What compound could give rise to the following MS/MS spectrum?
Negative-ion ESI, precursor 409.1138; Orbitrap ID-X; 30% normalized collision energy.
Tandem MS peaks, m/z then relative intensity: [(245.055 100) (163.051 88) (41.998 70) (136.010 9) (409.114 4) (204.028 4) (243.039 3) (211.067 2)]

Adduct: [M-H]-
Neutral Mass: 410.1213
Diagnostic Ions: 41.998 = cyanate
Formula: C21H19FN4O2S
Smiles: Cc1nn(Cc2ccc(F)cc2)c2sc(C(=O)NCCc3ccc(=O)[nH]c3)cc12
